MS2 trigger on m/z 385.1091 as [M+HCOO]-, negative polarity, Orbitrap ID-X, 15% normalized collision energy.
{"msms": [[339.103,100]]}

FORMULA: C16H16N6OS
FRAGMENTS: 339.103 C16H15N6OS-
SMILES: c1cnn(-c2cccc(C(=O)NC3CN(c4nnc(C)s4)C3)c2)c1
